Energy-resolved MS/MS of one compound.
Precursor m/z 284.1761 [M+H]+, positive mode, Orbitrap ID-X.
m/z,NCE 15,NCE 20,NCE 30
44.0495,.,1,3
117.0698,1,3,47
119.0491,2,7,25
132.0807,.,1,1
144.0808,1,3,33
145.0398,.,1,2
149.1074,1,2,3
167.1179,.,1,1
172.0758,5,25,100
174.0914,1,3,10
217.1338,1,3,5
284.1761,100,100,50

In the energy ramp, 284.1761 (C17H22N3O+) starts as the base peak and 172.0758 (C11H10NO+) ends as it.
{"fragments": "172.0758 C11H10NO+; 144.0808 C10H10N+", "formula": "C17H21N3O", "smiles": "Cc1ccc(-c2nc(CN3CC4CNCC4C3)co2)cc1"}
